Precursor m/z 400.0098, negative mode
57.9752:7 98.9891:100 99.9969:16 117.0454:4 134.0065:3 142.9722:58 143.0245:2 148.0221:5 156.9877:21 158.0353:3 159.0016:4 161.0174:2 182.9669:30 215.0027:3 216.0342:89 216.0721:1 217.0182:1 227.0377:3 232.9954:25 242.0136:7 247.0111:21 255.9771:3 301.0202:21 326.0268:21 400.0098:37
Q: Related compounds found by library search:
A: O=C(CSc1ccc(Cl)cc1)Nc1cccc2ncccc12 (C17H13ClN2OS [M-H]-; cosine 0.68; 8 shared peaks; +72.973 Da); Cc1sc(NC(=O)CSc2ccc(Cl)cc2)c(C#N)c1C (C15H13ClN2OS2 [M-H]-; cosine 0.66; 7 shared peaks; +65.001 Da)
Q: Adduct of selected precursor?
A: [M-H]-
Q: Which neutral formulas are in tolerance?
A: C17H12ClN5OS2 (-0.3 ppm), C11H5F2N7O8 (+0.8 ppm), C16H8ClN5O6 (+1.9 ppm), C15H13Cl2N3O6 (-2.7 ppm); 110 CHNOPSFCl formulas within 5 ppm
Q: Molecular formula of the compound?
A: C17H12ClN5OS2
Q: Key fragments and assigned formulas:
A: 242.0136 C10H4N5OS-; 216.0342 C9H6N5S-; 182.9669 C8H4ClOS-; 156.9877 C7H6ClS-; 148.0221 C8H6NS-; 142.9722 C6H4ClS-; 134.0065 C7H4NS-; 57.9752 CNS-
Q: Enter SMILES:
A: O=C(CSc1ccc(Cl)cc1)Nc1ccc(-c2nn3cnnc3s2)cc1
Q: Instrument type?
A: Orbitrap ID-X
Q: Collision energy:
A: 30% (normalized)
